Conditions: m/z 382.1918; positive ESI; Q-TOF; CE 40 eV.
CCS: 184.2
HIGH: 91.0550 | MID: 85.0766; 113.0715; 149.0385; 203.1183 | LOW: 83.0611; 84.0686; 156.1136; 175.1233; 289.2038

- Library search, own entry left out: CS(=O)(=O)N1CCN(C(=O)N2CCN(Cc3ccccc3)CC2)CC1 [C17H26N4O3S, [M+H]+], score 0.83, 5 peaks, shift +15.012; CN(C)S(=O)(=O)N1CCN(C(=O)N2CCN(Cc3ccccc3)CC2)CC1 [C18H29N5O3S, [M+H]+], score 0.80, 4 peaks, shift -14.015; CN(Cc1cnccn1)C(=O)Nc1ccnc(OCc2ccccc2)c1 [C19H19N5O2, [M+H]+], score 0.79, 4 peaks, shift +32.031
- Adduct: [M+H]+
- Neutral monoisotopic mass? 381.1835
- Assigned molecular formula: C17H27N5O3S
- Output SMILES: CNS(=O)(=O)N1CCN(C(=O)N2CCN(Cc3ccccc3)CC2)CC1
- Known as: 4-(4-benzylpiperazine-1-carbonyl)-N-methylpiperazine-1-sulfonamide
